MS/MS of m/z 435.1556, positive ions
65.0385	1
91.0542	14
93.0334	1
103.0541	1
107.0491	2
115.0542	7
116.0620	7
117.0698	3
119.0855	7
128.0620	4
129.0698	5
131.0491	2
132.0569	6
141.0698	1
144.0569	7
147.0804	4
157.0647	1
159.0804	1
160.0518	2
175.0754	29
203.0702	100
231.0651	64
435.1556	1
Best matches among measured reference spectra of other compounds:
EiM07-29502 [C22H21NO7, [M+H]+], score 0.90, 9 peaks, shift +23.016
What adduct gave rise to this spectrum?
[M+H]+
So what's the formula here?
C24H22N2O6
What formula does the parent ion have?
C24H23N2O6+
Which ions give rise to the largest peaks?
231.0651 C13H11O4+, 203.0702 C12H11O3+, 175.0754 C11H11O2+, 144.0569 C10H8O+, 115.0542 C9H7+
Best-matching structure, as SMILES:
Cc1cc(O)c2c(C)c(CC(=O)NC(Cc3c[nH]c4ccccc34)C(=O)O)c(=O)oc2c1
Compound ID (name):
(2S)-2-[2-(5-hydroxy-4,7-dimethyl-2-oxo-2H-chromen-3-yl)acetamido]-3-(1H-indol-3-yl)propanoic acid
Instrument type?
Orbitrap ID-X, MSn scans merged into one pseudo-MS2
Collision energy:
merged NCE 15/20/40/60
